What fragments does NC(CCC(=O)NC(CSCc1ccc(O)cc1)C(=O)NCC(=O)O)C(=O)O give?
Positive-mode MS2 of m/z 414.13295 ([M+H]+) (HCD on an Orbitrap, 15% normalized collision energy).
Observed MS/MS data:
high [>30%] at m/z 179.04842 [C5H11N2O3S+], 308.09122 [C10H18N3O6S+].
mid [5-30%] at m/z 107.04899 [C7H7O+], 182.06337 [C9H12NOS+], 233.05911 [C8H13N2O4S+], 285.09058 [C12H17N2O4S+], 414.13257 [C17H24N3O7S+].
low [<5%] at m/z 76.02164, 162.02167 [C5H8NO3S+], 268.06430 [C12H14NO4S+], 339.10089 [C15H19N2O5S+].
